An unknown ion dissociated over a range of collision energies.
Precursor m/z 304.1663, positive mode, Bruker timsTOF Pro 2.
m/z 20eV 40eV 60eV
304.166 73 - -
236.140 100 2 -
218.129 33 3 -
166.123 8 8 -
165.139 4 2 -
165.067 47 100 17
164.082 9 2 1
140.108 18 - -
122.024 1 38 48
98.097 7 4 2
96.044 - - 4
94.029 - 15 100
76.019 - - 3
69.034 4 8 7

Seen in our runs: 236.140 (C12H18N3O2+) tops the low-energy scan, 94.029 (C5H4NO+) tops the high-energy scan.
1. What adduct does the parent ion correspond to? [M+H]+
2. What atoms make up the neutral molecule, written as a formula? C16H21N3O3
3. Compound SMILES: CC1(C)CN(C(=O)C2CC2)CCN1C(=O)c1cncc(O)c1
